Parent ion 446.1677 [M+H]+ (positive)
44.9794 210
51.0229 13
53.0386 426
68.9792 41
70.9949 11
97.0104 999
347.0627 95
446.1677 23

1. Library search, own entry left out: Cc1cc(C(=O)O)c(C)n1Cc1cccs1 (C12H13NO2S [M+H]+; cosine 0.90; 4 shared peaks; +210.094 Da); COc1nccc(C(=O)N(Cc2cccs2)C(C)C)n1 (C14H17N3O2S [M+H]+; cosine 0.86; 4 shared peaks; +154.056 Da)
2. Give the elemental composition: C21H27N5O2S2
3. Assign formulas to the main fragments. 347.0627 C15H15N4O2S2+; 97.0104 C5H5S+; 53.0386 C4H5+; 44.9794 CHS+
4. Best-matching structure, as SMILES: CCn1nc(C)c2nc(SCC(=O)NC3CCCCC3)n(Cc3cccs3)c(=O)c21
5. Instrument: Orbitrap ID-X, MSn scans merged into one pseudo-MS2
6. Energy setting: NCE 20/30/40/60 merged
